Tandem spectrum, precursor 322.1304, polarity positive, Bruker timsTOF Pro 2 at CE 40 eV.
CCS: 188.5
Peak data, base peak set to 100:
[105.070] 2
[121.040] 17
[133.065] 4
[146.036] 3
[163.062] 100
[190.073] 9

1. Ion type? [M+H]+
2. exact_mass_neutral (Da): 321.1226
3. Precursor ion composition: C17H16N5O2+
4. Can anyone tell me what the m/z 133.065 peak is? C9H9O+
5. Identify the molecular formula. C17H15N5O2
6. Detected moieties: amide, benzene ring, pyridine
7. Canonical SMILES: O=C(NC1CCOc2ccccc21)c1ccnc(-n2cncn2)c1
8. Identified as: N-(3,4-dihydro-2H-1-benzopyran-4-yl)-2-(1H-1,2,4-triazol-1-yl)pyridine-4-carboxamide
